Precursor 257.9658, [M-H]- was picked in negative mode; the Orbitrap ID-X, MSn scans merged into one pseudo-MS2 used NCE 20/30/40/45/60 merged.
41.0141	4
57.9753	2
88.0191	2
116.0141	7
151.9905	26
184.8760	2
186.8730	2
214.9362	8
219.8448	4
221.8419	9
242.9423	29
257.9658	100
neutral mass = 258.9738
candidate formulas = C7H9Cl2FNO2P (-0.5 ppm), C7H2F5NO2S (+1.7 ppm), C9H7Cl2N3S (-2.7 ppm), C6H10ClNO4S2 (-3.5 ppm); 13 CHNOPSFCl formulas within 5 ppm
formula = C9H7Cl2N3S
precursor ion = C9H6Cl2N3S-
smiles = n1[nH]c(-c2ccc(Cl)cc2Cl)nc1SC
